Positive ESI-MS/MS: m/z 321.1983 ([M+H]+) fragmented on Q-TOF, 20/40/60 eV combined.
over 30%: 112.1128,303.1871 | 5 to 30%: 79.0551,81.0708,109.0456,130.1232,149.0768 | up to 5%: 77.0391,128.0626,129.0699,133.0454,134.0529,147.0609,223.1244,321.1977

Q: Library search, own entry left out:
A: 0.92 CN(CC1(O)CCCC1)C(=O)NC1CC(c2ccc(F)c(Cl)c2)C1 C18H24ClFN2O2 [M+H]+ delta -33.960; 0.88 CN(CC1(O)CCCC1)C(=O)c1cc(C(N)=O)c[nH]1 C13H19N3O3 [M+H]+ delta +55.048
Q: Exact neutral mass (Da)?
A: 320.1900
Q: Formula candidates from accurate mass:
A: C16H30FO3P (-2.0 ppm), C18H25FN2O2 (+3.2 ppm), C18H28N2OS (-3.8 ppm); 21 CHNOPSFCl formulas within 10 ppm
Q: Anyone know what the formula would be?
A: C18H25FN2O2
Q: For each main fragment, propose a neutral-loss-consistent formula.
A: 303.1871 C18H24FN2O+; 149.0768 C10H10F+; 130.1232 C7H16NO+; 112.1128 C7H14N+; 109.0456 C7H6F+; 81.0708 C6H9+
Q: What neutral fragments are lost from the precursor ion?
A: H2O (water) to 303.1871
Q: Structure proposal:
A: CN(CC1(O)CCCC1)C(=O)NC1CC(c2ccc(F)cc2)C1
